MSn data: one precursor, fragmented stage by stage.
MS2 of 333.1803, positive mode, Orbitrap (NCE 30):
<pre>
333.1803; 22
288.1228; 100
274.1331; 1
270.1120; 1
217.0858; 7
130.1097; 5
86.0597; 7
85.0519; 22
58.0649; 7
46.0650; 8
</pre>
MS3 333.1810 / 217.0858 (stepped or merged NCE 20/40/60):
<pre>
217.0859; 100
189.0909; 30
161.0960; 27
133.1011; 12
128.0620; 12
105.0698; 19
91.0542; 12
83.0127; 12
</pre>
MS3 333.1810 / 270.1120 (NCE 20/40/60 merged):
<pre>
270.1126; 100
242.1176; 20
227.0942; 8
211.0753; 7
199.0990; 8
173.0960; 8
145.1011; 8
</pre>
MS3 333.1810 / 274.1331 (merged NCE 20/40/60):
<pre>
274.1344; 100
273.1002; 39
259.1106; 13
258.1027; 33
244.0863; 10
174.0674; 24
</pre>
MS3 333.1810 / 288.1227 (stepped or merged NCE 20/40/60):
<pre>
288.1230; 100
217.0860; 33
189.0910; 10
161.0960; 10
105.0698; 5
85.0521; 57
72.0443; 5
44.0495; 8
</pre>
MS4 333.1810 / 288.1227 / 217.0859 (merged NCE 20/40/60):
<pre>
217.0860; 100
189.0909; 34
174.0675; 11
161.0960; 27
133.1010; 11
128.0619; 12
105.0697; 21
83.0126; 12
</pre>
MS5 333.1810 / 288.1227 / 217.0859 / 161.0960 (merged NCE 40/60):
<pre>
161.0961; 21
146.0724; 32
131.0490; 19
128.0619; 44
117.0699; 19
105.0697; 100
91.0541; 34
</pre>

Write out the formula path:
C18H25N2O4+, minus C5H12N2O gives C13H13O3+
C18H25N2O4+, minus C2H9NO gives C16H16NO3+
C18H25N2O4+, minus C3H7O gives C15H18N2O3+
C18H25N2O4+, minus C2H7N gives C16H18NO4+, minus C3H5NO gives C13H13O3+, minus C2O2 gives C11H13O+
Adduct: [M+H]+
Formula: C18H24N2O4
Smiles: Cc1c(C)c2ccc(OCC(=O)NCCN(C)C)c(C)c2oc1=O
